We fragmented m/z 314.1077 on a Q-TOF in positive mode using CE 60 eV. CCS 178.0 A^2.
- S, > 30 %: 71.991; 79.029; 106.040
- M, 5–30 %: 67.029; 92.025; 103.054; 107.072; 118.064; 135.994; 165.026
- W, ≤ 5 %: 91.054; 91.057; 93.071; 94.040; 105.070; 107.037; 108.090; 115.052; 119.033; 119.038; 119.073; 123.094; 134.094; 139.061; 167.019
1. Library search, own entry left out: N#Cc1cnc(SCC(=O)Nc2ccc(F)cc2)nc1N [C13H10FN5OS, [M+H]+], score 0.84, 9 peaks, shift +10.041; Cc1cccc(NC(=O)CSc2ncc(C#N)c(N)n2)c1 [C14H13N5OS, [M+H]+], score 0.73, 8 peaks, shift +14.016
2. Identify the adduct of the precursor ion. [M+H]+
3. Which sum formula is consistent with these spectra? C15H15N5OS
4. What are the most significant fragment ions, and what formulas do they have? 106.040 C5H4N3+, 79.029 C4H3N2+, 71.991 C2H2NS+
5. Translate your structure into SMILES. Cc1ccc(NC(=O)CSc2ncc(C#N)c(N)n2)cc1C
